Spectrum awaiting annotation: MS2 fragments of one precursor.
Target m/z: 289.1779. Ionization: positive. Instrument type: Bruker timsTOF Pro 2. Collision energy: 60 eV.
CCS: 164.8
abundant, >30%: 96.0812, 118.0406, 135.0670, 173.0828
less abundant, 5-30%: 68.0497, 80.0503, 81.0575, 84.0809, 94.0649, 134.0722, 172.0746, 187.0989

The [M+H]+ assignment implies a neutral mass of 289.1779 - 1.0073 = 288.1706 Da.
Note: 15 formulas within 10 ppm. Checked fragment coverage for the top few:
C11H21FN6O2 -1.3 ppm, 85%
C14H20N6O +2.7 ppm, 100%
C13H24N2O5 +7.3 ppm, 65%
Chosen: C14H20N6O. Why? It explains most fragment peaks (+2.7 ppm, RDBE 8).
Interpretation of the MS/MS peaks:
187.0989 C10H11N4+, loss of C4H10N2O
173.0828 C9H9N4+, loss of C5H12N2O
135.0670 C6H7N4+, loss of C8H14N2O
134.0722 C7H8N3+, loss of C7H13N3O
118.0406 C6H4N3+, loss of C8H17N3O
96.0812 C6H10N+, loss of C8H11N5O
84.0809 C5H10N+, loss of C9H11N5O; tetrahydropyridinium (piperidine type)
Substructures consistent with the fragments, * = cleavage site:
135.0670 *Nc1ncnc2[nH]ccc12
118.0406 *c1ncnc2[nH]ccc12
96.0812 *CN1CCC(*)CC1
84.0809 *C1CCN(*)CC1
In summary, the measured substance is C1(Nc2ncnc3[nH]ccc23)CCN(CC(=O)NC)CC1, of composition C14H20N6O.
